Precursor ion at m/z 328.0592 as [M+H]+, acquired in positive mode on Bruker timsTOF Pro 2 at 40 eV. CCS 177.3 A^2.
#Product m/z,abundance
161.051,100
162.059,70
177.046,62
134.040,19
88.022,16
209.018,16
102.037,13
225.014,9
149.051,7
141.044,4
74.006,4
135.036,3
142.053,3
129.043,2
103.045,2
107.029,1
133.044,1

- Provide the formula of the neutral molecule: C13H14FN3O2S2
- Candidate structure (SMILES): n1cccn1-c1ccc(S(=O)(=O)N2CCSCC2)cc1F
